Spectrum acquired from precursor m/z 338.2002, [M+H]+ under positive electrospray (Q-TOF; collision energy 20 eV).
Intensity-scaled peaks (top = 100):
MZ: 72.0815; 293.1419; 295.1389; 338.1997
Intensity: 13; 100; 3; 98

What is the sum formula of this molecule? C18H28ClN3O. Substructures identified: amide, tertiary amine, benzene ring, piperidine, aryl chloride. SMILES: Cc1cccc(C(=O)NCC2CCN(CCN(C)C)CC2)c1Cl. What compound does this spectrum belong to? 2-chloro-N-({1-[2-(dimethylamino)ethyl]piperidin-4-yl}methyl)-3-methylbenzamide.
